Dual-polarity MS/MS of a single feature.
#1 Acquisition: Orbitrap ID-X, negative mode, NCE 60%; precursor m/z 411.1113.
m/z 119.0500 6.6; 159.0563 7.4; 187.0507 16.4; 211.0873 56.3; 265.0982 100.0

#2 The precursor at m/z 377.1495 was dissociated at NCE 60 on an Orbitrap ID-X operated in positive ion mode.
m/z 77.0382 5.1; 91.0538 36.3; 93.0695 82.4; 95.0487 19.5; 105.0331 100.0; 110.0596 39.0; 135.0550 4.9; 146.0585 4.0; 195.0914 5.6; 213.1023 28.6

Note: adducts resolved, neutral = 376.1419 from 411.1113 as [M+Cl]-; 376.1422 from 377.1495 as [M+H]+.
formula: C22H20N2O4
fragments: from the [M+H]+ precursor, 213.1023 C13H13N2O+; 105.0331 C7H5O+; 95.0487 C6H7O+; 93.0695 C7H9+; 91.0538 C7H7+
name: 2-oxo-N-{3-[(phenylcarbonyl)amino]phenyl}hexahydro-2H-3,5-methanocyclopenta[b]furan-7-carboxamide
smiles: O=C(Nc1cccc(NC(=O)C2C3CC4OC(=O)C2C4C3)c1)c1ccccc1
